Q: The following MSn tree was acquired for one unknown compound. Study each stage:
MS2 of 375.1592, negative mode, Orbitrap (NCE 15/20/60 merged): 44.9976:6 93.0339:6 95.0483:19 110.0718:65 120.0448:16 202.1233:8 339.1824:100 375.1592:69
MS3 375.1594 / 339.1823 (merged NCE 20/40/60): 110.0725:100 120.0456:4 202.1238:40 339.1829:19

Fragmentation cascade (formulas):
C19H24ClN4O2-, minus ClH gives C19H23N4O2-
Q: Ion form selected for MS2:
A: [M+Cl]-
Q: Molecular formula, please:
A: C19H24N4O2
Q: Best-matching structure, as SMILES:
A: C(=O)(Nc1cc(C)nn1C)NC1CC2(CCCC2)Oc2ccccc21
